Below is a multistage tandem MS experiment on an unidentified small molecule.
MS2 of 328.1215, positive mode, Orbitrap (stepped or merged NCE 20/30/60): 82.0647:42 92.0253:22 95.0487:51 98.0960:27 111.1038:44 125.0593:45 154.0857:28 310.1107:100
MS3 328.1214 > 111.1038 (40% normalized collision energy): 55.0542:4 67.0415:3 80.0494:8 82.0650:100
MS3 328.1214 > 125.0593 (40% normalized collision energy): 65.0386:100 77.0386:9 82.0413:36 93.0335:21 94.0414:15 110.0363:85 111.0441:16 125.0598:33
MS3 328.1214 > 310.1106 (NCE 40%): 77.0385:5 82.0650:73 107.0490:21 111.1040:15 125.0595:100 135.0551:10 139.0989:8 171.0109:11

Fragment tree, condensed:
C15H22NO5S+ -(C8H9O5S)-> C7H13N+
C15H22NO5S+ -(C8H13NO3S)-> C7H9O2+
C15H22NO5S+ -(H2O)-> C15H20NO4S+
1. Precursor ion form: [M+H]+
2. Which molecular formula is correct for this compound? C15H21NO5S
3. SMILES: COc1cccc(S(=O)(=O)N2CCC(CCC(=O)O)CC2)c1
